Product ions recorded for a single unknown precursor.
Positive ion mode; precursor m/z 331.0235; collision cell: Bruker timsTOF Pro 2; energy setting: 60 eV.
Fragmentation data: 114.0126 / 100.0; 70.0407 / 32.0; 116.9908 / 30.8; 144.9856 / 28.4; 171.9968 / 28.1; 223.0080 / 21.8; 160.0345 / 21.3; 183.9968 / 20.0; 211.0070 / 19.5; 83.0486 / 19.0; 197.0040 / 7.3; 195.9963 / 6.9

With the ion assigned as [M+H]+, the free molecule has mass 331.0235 - 1.0073 = 330.0162.
Mass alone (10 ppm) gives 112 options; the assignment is C12H9ClF2N4OS, error +2.6 ppm, RDBE 9.
Given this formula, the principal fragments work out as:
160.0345 C5H7FN3S+, loss of C7H3ClFNO
70.0407 C2H4N3+, loss of C10H6ClF2NOS
Substructure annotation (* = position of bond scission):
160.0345 *SCc1ncnn1CCF
70.0407 *c1ncnn1*
Structure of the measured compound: 7-chloro-5-fluoro-2-({[1-(2-fluoroethyl)-1H-1,2,4-triazol-5-yl]methyl}sulfanyl)-1,3-benzoxazole, C12H9ClF2N4OS, FCCn1ncnc1CSc1nc2cc(F)cc(Cl)c2o1.
